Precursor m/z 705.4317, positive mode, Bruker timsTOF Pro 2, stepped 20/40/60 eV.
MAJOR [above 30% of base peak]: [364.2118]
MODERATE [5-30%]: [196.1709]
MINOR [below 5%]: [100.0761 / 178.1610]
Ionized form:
[2M+Na]+
Calc. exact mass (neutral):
341.2216
Elemental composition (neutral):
C19H27N5O
What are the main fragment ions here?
364.2118 C19H27N5NaO+, 196.1709 C12H22NO+
Proposed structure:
CC1(O)CCCCC1C1CCCN1Cc1nnnn1-c1ccccc1
